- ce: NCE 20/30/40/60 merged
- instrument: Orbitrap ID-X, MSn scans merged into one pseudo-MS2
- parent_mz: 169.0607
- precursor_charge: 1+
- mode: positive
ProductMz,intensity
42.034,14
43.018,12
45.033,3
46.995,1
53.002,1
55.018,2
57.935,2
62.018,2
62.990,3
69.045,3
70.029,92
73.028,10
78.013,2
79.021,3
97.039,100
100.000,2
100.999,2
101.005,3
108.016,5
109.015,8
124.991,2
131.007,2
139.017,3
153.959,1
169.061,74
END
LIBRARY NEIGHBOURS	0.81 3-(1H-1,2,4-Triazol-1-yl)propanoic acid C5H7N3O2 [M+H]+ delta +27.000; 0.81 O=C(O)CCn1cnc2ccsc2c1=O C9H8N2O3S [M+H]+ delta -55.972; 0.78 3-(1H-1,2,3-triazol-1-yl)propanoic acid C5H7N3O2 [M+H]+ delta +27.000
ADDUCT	[M+H]+
CANDIDATE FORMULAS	C7H8N2O3 (-0.4 ppm), C5H10F2N2S (+0.9 ppm)
FORMULA	C7H8N2O3
FRAGMENTS	97.039 C4H5N2O+; 73.028 C3H5O2+; 45.033 C2H5O+; 43.018 C2H3O+
SMILES	O=C(O)CCn1cnccc1=O
